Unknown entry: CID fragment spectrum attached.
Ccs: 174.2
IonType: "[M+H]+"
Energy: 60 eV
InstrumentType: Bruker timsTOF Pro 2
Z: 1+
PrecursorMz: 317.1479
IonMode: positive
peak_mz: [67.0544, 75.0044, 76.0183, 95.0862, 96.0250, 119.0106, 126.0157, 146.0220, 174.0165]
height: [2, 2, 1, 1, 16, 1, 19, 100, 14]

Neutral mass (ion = [M+H]+): 317.1479 - 1.0073 = 316.1406 Da.
formula_candidates=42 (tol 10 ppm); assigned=C15H19F3N2O2; error=+2.4 ppm; rdbe=6
Fragment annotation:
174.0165 C7H3F3NO+, loss of C8H17NO
146.0220 C6H3F3N+, loss of C9H17NO2
Substructure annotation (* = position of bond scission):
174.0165 *C(=O)c1ccc(C(F)(F)F)nc1
146.0220 *c1ccc(C(F)(F)F)nc1
Name: 5-[4-(methoxymethyl)-4-methylpiperidine-1-carbonyl]-2-(trifluoromethyl)pyridine; Formula: C15H19F3N2O2; SMILES: COCC1(C)CCN(C(=O)c2ccc(C(F)(F)F)nc2)CC1
